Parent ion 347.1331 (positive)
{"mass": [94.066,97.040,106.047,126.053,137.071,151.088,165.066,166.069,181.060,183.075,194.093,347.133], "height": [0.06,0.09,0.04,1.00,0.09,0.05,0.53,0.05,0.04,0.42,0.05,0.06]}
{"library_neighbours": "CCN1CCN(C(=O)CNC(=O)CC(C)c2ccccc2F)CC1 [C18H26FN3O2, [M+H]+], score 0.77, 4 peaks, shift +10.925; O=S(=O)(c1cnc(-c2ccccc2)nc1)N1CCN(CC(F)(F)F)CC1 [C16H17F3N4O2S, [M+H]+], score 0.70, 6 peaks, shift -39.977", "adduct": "[M+H]+", "candidate_formulas": "C14H17F3N4O3 (+1.6 ppm), C12H28ClN2O3PS (+3.3 ppm), C11H18N6O7 (+6.1 ppm); 77 CHNOPSFCl formulas within 10 ppm", "formula": "C14H17F3N4O3", "smiles": "o1nc(C)c(NC(=O)N2CC(=O)N(CCC(F)(F)F)C2)c1C1CC1", "instrument": "Bruker timsTOF Pro 2", "collision_energy": "stepped 20/40/60 eV", "ccs": "183.9"}
